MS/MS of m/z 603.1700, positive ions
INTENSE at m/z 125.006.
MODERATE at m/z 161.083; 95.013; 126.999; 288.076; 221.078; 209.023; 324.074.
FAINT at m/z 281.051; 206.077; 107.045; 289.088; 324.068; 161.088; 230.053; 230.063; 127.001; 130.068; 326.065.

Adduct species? [2M+H]+
Theoretical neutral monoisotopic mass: 301.0806
Top-ranked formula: C13H19NO3S2
Key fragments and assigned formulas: 161.088 C7H15NOS+, 125.006 C6H5OS+
Can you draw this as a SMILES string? C1(S(=O)(=O)CC)CCN(C(=O)c2ccc(C)s2)CC1
Instrument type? Bruker timsTOF Pro 2
Which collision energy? 60 eV
